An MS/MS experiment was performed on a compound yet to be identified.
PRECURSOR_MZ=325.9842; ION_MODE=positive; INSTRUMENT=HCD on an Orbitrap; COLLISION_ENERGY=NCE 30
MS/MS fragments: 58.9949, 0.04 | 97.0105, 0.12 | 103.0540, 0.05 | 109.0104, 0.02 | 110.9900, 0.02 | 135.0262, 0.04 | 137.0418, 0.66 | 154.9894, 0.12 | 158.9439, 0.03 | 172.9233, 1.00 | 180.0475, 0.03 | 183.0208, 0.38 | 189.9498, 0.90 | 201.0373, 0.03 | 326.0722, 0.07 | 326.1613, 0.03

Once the [M+H]+ adduct is accounted for, M = 325.9842 - 1.0073 = 324.9769 Da.
Allowing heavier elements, C13H12BrNO2S fits at -0.9 ppm (RDBE 8).
Breaking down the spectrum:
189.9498 C5H5BrNO2+, loss of C8H8S
180.0475 C9H10NOS+, loss of C4H3BrO
172.9233 C5H2BrO2+, loss of C8H11NS
137.0418 C8H9S+, loss of C5H4BrNO2
135.0262 C8H7S+, loss of C5H6BrNO2
97.0105 C5H5S+, loss of C8H8BrNO2
Best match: c1(Br)ccc(C(=O)NCC2(c3ccsc3)CC2)o1 [C13H12BrNO2S]
